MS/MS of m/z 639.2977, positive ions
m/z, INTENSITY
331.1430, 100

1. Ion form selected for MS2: [2M+Na]+
2. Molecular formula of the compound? C16H21FN2O3
3. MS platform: Bruker timsTOF Pro 2
4. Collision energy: 40 eV
5. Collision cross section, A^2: 241.3
